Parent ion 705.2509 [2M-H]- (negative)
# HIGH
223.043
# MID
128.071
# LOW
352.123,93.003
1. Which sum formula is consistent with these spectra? C17H23NO5S
2. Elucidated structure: O=C(O)C1CCCN(C(=O)CS(=O)(=O)CCCc2ccccc2)C1
3. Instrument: Bruker timsTOF Pro 2
4. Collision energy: 60 eV
5. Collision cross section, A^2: 255.1
